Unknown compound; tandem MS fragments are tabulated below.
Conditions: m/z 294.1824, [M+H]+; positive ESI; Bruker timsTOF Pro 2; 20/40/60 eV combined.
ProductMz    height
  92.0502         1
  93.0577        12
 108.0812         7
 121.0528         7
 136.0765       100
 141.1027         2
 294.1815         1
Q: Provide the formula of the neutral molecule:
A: C15H23N3O3
Q: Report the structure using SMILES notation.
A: CCc1c(C(=O)N2CCCC(O)(CC(N)=O)C2)ccn1C
